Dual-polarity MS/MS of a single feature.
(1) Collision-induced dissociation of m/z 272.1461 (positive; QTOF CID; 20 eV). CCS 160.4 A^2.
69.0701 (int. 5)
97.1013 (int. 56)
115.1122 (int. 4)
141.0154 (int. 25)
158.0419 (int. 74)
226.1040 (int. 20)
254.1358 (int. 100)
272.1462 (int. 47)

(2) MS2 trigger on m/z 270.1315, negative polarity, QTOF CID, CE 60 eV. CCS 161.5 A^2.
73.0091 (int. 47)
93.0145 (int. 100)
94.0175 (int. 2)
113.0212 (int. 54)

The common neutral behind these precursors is 271.1388 from 272.1461 as [M+H]+; 271.1388 from 270.1315 as [M-H]-.
Identify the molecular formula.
C14H19F2NO2
Which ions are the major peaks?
from the [M+H]+ precursor, 254.1358 C14H18F2NO+, 226.1040 C12H14F2NO+, 158.0419 C7H6F2NO+, 141.0154 C7H3F2O+, 97.1013 C7H13+
Inferred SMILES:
CC(C)(C)C(CCO)NC(=O)c1ccc(F)c(F)c1
